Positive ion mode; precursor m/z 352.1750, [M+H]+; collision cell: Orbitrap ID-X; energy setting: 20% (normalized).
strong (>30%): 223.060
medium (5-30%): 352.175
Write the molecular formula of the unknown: C18H25NO6
Q: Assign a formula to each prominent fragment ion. 223.060 C11H11O5+
Enter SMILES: CCOc1cc(C(=O)N(C)CC2CCCCO2)ccc1OCC(=O)O
